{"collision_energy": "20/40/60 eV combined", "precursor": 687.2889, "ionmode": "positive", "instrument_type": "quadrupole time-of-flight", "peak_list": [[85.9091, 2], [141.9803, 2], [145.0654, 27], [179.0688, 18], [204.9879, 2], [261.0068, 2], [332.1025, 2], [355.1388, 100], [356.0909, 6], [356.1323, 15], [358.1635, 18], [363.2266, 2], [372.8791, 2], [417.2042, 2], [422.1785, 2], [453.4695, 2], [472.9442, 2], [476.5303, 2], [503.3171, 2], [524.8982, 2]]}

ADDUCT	[2M+Na]+
FORMULA	C16H20N4O4
PRECURSOR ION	C32H40N8NaO8+
SMILES	O(C)C1CC(c2nc(C)no2)N(C(=O)c2ncc(C)cc2OC)C1
NAME	3-methoxy-2-[(2R,4S)-4-methoxy-2-(3-methyl-1,2,4-oxadiazol-5-yl)pyrrolidine-1-carbonyl]-5-methylpyridine
